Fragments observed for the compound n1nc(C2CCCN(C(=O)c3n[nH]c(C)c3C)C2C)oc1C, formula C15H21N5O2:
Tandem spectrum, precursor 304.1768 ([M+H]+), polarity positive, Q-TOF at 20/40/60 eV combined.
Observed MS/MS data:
|| m/z (Th) || Height || label ||
|| 123.0560 || 96 || C6H7N2O+ ||
|| 139.0872 || 49 || C7H11N2O+ ||
|| 140.1186 || 3 || C7H14N3+ ||
|| 165.1031 || 22 || C9H13N2O+ ||
|| 182.1295 || 100 || C9H16N3O+ ||
|| 304.1774 || 33 || C15H22N5O2+ ||
Collision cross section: 170.5
